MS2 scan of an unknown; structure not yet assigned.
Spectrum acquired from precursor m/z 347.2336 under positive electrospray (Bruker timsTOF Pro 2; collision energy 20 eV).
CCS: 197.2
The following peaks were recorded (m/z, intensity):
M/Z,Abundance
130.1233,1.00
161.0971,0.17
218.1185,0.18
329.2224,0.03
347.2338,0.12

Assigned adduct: [M+H]+. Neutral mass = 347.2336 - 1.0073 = 346.2263 Da.
Got 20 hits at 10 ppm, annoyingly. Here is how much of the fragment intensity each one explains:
C13H30N8OS 0.0 ppm, 87%
C20H30N2O3 +2.0 ppm, 100%
C10H28F2N8O3 +3.1 ppm, 87%
C15H31ClN6O +4.4 ppm, 87%
C16H26N8O +9.7 ppm, 100%
Candidates C20H30N2O3 and C16H26N8O explain the spectrum equally; C20H30N2O3 is correct (+2.0 ppm, RDBE 7).
Top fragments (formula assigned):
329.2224 C20H29N2O2+, loss of water (H2O)
218.1185 C13H16NO2+, loss of C7H15NO
161.0971 C11H13O+, loss of C9H18N2O2
130.1233 C7H16NO+, loss of C13H15NO2
Output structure C(=O)(CNC(=O)c1ccc(C(C)(C)C)cc1)N1CCC(CO)C1CC, formula C20H30N2O3.
